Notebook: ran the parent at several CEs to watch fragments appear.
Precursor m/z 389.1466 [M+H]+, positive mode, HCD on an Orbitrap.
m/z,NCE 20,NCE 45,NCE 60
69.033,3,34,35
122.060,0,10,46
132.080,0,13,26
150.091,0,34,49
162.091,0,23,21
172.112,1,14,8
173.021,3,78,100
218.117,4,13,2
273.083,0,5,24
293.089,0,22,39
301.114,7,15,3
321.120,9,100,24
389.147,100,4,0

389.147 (C21H20F3N2O2+) rules the low-energy spectrum, and 173.021 (C8H4F3O+) rules the high-energy one.
- Provide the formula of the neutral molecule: C21H19F3N2O2
- What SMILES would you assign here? O=C(Nc1ccc2c(c1)N(C(=O)C1CC1)CCC2)c1ccc(C(F)(F)F)cc1
